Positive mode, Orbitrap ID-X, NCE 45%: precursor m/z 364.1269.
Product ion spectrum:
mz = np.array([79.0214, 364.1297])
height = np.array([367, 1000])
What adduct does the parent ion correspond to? [M+Na]+. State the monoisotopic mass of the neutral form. 341.1376. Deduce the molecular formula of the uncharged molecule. C18H19N3O4.
